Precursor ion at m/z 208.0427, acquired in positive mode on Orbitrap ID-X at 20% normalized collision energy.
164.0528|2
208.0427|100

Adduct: [M+H]+
Candidate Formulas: C10H9NO2S (+0.1 ppm), C4H8F3NO5 (-0.2 ppm), C8H3F2N5 (-1.1 ppm), C5H10ClN5S (+4.2 ppm)
Formula: C10H9NO2S
Rdbe: 7
Smiles: Cc1ccnc2sc(C(=O)O)c(C)c12
